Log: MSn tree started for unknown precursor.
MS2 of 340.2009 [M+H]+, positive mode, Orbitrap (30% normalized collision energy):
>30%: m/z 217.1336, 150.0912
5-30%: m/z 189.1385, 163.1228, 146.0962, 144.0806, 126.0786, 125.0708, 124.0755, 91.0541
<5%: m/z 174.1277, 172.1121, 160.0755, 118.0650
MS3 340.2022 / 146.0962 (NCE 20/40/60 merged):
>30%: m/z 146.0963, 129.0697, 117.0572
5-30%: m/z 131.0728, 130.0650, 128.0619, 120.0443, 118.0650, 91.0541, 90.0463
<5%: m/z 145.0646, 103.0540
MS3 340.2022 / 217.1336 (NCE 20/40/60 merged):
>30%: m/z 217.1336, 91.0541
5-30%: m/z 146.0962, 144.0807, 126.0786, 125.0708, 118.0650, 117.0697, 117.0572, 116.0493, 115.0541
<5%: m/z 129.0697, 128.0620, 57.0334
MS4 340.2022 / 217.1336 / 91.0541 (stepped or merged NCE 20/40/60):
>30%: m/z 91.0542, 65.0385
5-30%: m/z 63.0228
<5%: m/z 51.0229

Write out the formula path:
C20H26N3O2+, minus C10H14N2O2 gives C10H12N+
C20H26N3O2+, minus C7H9NO gives C13H17N2O+, minus C6H10N2O gives C7H7+
FORMULA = C20H25N3O2
SMILES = CCC(Cc1ccccc1)=NNC(=O)C(C)Nc1ccccc1OC
